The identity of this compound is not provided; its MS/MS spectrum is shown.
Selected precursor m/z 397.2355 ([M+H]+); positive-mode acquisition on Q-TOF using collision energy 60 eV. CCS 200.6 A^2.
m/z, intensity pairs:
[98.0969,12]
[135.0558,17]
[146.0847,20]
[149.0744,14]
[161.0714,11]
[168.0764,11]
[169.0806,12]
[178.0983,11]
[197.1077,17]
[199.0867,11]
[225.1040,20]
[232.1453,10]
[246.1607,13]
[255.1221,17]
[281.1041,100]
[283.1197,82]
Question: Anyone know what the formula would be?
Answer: C21H28N6O2
Question: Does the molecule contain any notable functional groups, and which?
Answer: amide, pyridine, piperidine, pyrazole
Question: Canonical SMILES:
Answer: CC1CCN(C(=O)c2ccc(N3CCCC(c4cc(C(N)=O)[nH]n4)C3)nc2)CC1
